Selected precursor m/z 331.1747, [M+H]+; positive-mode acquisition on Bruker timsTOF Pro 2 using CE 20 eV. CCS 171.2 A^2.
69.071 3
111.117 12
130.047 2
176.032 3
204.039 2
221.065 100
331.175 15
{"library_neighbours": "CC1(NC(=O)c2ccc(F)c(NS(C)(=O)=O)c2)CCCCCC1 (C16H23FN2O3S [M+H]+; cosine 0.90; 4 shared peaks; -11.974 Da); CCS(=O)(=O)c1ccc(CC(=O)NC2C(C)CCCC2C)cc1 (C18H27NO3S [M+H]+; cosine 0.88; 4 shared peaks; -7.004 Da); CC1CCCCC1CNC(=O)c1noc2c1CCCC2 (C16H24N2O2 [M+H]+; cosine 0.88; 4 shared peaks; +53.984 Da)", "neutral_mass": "330.1667", "candidate_formulas": "C14H28F2O4S (-0.6 ppm), C10H19FN10O2 (-0.7 ppm), C15H21F3N4O (+2.1 ppm); 40 CHNOPSFCl formulas within 10 ppm", "formula": "C15H21F3N4O", "smiles": "CC1(C)CCCCC1NC(=O)c1nnn(C2CC2)c1C(F)(F)F"}
